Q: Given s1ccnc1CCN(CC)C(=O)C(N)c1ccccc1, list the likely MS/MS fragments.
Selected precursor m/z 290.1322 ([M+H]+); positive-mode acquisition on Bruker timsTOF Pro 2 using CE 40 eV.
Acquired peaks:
pic 77.038 intensité 27, pic 79.055 intensité 263, pic 91.055 intensité 400, pic 100.022 intensité 738, pic 106.066 intensité 1000, pic 112.022 intensité 762, pic 118.064 intensité 39, pic 132.045 intensité 40, pic 134.098 intensité 109, pic 146.060 intensité 103, pic 146.097 intensité 94, pic 155.064 intensité 94, pic 174.038 intensité 43, pic 174.092 intensité 192, pic 188.054 intensité 62, pic 245.112 intensité 212
CCS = 164.8
